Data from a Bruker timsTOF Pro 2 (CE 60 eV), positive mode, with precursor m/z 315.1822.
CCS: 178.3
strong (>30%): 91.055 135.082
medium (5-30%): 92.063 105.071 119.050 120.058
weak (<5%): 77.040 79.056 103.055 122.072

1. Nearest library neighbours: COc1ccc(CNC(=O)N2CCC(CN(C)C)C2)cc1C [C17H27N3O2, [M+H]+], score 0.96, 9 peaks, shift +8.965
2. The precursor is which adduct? [M+H]+
3. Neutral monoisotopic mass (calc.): 314.1743
4. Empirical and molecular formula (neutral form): C17H22N4O2
5. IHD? 9
6. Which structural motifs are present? amide; methoxy; benzene ring
7. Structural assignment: COc1ccc(CN(C)C(=O)C2CCc3nncn3C2)cc1C
